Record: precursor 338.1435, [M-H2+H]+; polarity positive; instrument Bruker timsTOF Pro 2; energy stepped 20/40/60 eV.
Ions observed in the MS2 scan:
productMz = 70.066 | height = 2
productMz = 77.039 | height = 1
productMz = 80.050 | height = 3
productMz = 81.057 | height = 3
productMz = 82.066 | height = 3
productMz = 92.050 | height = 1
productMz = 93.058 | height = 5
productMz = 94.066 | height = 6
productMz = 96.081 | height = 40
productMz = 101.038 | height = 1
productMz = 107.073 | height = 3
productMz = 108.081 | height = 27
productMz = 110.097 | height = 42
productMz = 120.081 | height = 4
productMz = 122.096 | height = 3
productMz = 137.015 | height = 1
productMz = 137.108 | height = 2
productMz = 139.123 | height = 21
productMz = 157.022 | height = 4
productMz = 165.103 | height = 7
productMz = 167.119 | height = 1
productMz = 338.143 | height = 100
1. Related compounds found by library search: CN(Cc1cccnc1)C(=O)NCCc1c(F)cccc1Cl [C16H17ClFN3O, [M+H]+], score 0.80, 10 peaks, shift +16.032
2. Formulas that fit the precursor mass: C17H23ClFN3O (+1.5 ppm), C14H24ClF2N3O2 (-1.9 ppm), C7H21ClF3N9O (+2.7 ppm); 39 CHNOPSFCl formulas within 10 ppm
3. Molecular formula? C17H23ClFN3O
4. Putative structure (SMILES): CN1CCC2(CCN(C(=O)NCCc3ccc(F)cc3Cl)C2)C1
